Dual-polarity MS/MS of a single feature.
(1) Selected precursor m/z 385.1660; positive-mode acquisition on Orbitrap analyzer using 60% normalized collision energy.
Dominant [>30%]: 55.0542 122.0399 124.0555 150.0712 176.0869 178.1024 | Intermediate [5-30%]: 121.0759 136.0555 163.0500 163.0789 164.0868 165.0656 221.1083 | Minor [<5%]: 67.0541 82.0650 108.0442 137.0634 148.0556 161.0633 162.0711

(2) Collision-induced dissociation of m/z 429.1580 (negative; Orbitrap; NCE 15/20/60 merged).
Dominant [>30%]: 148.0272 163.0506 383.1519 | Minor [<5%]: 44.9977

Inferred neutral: 384.1587 from 385.1660 as [M+H]+, 384.1598 from 429.1580 as [M+HCOO]-
Which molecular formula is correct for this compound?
C20H21FN4O3
Fragment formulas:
from the [M+HCOO]- precursor, 383.1519 C20H20FN4O3-, 163.0506 C8H7N2O2-, 148.0272 C7H4N2O2-
Which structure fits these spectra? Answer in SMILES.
Cn1c(=O)oc2cc(NC(=O)NCC3CCN(c4ccc(F)cc4)C3)ccc21
Library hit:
1-{[1-(4-fluorophenyl)pyrrolidin-3-yl]methyl}-3-(3-methyl-2-oxo-2,3-dihydro-1,3-benzoxazol-6-yl)urea
